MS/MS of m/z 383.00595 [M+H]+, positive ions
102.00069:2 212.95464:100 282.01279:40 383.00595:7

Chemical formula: C15H15BrN2O3S
How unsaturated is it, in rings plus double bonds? 9
Structural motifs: amide; methoxy; benzene ring; pyrrolidine; thiazole; aryl bromide
Structure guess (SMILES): COc1ccc(Br)c(C(=O)N2CCC(Oc3nccs3)C2)c1
MS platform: Orbitrap ID-X
Which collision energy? NCE 15%
